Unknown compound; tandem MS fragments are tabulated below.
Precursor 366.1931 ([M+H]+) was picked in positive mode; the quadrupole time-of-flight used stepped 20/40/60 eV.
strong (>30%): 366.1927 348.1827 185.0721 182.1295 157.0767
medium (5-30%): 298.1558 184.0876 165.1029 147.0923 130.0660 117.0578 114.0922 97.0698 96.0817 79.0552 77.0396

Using [M+H]+, the arithmetic 366.1931 - 1.0073 gives 365.1858 Da for M.
10 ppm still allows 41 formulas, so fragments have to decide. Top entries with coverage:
C17H24FN5O3 -1.4 ppm, 95%
C20H23N5O2 +1.8 ppm, 99%
C18H28N3O3P -2.8 ppm, 95%
C17H27N5O2S -7.5 ppm, 82%
Formula C20H23N5O2 matches the most product ion signal (+1.8 ppm, 12 rings plus double bonds).
Observed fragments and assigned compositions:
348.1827 C20H22N5O+, loss of water (H2O)
298.1558 C17H20N3O2+, loss of C3H4N2
185.0721 C11H9N2O+, loss of C9H15N3O
182.1295 C9H16N3O+, loss of C11H8N2O
157.0767 C10H9N2+, loss of C10H15N3O2
114.0922 C6H12NO+, loss of C14H12N4O
96.0817 C6H10N+, loss of C14H14N4O2
Fragments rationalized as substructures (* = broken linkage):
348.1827 *C1CC(Cn2cccn2)CC1NC(=O)Cc1ccn(-c2ccccc2)n1
298.1558 *CC1CC(O)C(NC(=O)Cc2ccn(-c3ccccc3)n2)C1
185.0721 *C(=O)Cc1ccn(-c2ccccc2)n1
182.1295 *NC1CC(Cn2cccn2)CC1O
We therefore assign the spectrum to O=C(Cc1ccn(-c2ccccc2)n1)NC1CC(Cn2cccn2)CC1O, a compound of formula C20H23N5O2.
